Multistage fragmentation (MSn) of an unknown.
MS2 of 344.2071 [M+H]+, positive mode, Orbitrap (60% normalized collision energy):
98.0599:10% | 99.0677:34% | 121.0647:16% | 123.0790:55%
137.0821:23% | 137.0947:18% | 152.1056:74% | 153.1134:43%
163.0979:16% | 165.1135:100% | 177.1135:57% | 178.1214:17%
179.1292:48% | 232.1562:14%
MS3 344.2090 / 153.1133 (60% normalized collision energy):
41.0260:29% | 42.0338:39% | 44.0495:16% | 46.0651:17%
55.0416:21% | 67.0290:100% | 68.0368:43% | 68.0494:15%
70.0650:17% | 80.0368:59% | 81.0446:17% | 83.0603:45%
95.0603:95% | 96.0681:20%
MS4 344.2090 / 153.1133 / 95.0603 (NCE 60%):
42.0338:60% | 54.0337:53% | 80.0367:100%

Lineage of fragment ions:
C18H26N5O2+, minus C11H13NO2 gives C7H13N4+, minus C2H6N2 gives C5H7N2+
Formula: C18H25N5O2
Smiles: Cc1nc(NCCNC(=O)C(C)Oc2ccccc2)cc(N(C)C)n1
